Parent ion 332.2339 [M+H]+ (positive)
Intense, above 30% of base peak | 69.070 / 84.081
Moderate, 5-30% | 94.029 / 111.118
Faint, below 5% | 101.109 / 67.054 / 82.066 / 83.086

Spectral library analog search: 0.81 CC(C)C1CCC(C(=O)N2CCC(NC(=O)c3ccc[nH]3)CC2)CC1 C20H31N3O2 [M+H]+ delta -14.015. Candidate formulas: C16H30FN3O3 (-1.5 ppm), C19H29N3O2 (+2.0 ppm), C14H29F4N3O (+5.9 ppm), C12H26FN9O (+6.6 ppm), C16H30F5N (-9.7 ppm); 13 CHNOPSFCl formulas within 10 ppm. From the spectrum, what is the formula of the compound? C19H29N3O2. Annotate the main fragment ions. 94.029 C5H4NO+, 84.081 C5H10N+, 69.070 C5H9+. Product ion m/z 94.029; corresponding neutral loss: C14H26N2O. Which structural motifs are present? amide; piperidine. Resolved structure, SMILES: CC(C)(C(=O)N1CCC(NC(=O)c2ccc[nH]2)CC1)C1CCCC1. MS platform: Bruker timsTOF Pro 2. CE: 60 eV. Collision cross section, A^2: 181.6.
